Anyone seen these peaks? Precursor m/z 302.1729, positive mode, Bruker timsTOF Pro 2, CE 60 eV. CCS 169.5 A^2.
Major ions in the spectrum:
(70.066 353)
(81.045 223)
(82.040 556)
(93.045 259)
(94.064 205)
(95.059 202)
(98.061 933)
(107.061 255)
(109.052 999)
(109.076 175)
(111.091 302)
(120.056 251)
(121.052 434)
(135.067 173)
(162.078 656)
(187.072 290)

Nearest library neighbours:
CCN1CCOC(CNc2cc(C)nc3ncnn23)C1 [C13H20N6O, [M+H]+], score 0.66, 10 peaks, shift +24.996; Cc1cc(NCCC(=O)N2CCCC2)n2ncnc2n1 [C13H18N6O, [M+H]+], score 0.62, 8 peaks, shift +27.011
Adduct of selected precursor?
[M+H]+
Calc. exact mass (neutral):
301.1651
Neutral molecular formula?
C14H19N7O
Elemental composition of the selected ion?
C14H20N7O+
Deduced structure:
CN1CCC(N2CCN(c3cncc4ncnn34)CC2)C1=O
What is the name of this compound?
1-methyl-3-(4-{[1,2,4]triazolo[1,5-a]pyrazin-5-yl}piperazin-1-yl)pyrrolidin-2-one
